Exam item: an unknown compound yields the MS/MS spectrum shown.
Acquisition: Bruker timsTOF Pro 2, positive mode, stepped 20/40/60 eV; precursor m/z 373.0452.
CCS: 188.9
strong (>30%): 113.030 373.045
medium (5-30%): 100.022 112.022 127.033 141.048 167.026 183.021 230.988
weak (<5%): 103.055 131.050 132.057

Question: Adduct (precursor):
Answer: [M+H]+
Question: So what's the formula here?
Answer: C15H17ClN2O3S2
Question: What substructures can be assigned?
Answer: sulfonamide; benzene ring; thiazole; aryl chloride
Question: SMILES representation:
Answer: Cc1ncsc1CN(C)S(=O)(=O)c1cc(Cl)c2c(c1)CC(C)O2
